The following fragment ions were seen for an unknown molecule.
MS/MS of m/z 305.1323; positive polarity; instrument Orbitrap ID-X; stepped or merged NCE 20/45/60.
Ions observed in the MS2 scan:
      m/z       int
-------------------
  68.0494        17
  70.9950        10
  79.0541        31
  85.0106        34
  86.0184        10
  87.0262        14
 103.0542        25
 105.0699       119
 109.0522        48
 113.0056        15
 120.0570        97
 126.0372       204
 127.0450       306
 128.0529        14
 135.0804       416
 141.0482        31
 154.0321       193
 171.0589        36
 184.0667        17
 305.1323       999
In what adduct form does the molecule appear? [M+H]+. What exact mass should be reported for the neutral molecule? 304.1245. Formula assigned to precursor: C16H21N2O2S+. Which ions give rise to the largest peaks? 135.0804 C9H11O+, 127.0450 C6H9NS+, 126.0372 C6H8NS+. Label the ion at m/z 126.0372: C6H8NS+. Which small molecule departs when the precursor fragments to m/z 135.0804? C7H10N2OS. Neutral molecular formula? C16H20N2O2S. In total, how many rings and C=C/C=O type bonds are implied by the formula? 8. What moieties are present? amide, methoxy, benzene ring, thiazole. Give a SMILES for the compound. n1c(C)sc(CC(=O)NCCc2ccc(OC)cc2)c1C.
